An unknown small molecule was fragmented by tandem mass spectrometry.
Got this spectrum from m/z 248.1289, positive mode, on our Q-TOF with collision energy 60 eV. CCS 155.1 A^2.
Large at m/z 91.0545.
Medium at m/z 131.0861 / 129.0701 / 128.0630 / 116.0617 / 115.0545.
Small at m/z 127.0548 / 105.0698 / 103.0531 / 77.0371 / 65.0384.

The [M+H]+ assignment implies a neutral mass of 248.1289 - 1.0073 = 247.1216 Da.
Mass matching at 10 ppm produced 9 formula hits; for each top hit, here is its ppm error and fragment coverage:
C14H17NO3 +3.2 ppm, 98%
C12H14FN5 -6.9 ppm, 98%
C8H18N5O2P +7.3 ppm, 98%
Tie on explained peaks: C14H17NO3 vs C12H14FN5. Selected C14H17NO3 at +3.2 ppm, RDBE 7.
Peak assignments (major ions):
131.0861 C10H11+, loss of C4H7NO3
129.0701 C10H9+, loss of C4H9NO3
116.0617 C9H8+, loss of C5H10NO3
115.0545 C9H7+, loss of C5H11NO3
91.0545 C7H7+, loss of C7H11NO3; benzyl/tropylium
Annotation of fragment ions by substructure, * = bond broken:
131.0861 *C1CCCc2ccccc21
129.0701 *C1CCCc2ccccc21
116.0617 *CCCc1ccccc1*
115.0545 *CCCc1ccccc1*
Conclusion: methyl 2-[(1,2,3,4-tetrahydronaphthalen-1-yl)formamido]acetate, C14H17NO3, COC(=O)CNC(=O)C1CCCc2ccccc21.
